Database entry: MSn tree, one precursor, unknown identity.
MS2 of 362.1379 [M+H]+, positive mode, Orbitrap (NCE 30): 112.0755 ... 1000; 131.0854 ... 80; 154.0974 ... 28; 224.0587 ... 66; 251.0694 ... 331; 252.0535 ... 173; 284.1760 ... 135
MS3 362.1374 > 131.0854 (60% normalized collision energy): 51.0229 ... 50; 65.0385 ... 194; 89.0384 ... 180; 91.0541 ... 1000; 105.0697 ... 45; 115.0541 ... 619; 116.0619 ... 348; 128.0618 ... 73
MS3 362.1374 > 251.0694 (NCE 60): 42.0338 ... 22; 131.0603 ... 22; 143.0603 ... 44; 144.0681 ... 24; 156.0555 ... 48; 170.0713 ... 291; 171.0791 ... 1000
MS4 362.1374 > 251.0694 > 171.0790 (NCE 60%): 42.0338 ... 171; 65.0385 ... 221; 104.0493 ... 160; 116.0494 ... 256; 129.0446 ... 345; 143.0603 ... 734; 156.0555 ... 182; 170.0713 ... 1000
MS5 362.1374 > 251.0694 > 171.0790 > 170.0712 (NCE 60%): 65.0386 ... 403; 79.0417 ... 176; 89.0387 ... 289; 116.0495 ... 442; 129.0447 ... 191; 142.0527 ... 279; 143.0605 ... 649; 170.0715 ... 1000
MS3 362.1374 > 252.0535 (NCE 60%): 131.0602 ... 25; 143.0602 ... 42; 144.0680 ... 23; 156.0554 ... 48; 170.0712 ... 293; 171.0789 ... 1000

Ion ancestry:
C17H21ClN5O2+ -(C6H9NO)-> C11H12ClN4O+ -(CH3ClNO)-> C10H9N3+ -(H)-> C10H8N3+
C17H21ClN5O2+ -(C6H10N2)-> C11H11ClN3O2+
Formula: C17H20ClN5O2
Name: 3-chloro-6-(3,5-dimethyl-1H-pyrazol-1-yl)-N-(1-methyl-2-oxopiperidin-4-yl)pyridine-2-carboxamide
Smiles: Cc1cc(C)n(-c2ccc(Cl)c(C(=O)NC3CCN(C)C(=O)C3)n2)n1
